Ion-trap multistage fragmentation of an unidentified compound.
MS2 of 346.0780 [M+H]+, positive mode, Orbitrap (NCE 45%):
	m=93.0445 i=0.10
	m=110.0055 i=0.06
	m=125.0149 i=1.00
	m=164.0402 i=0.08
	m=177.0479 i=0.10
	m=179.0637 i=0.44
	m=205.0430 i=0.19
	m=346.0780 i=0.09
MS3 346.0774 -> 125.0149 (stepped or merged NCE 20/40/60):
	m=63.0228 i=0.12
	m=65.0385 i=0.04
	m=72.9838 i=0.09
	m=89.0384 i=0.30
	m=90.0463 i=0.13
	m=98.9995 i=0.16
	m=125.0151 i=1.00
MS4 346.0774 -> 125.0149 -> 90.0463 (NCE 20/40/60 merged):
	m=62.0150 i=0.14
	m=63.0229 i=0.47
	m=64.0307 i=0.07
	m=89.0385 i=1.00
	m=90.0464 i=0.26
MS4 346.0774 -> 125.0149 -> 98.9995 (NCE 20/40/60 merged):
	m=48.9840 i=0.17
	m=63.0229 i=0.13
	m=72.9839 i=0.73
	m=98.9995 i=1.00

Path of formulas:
C17H17ClN3OS+ -(C10H11N3OS)-> C7H6Cl+ -(Cl)-> C7H6+
C17H17ClN3OS+ -(C10H11N3OS)-> C7H6Cl+ -(C2H2)-> C5H4Cl+
{"formula": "C17H16ClN3OS", "smiles": "CCc1nc(-n2cccc2)sc1C(=O)NCc1ccccc1Cl"}
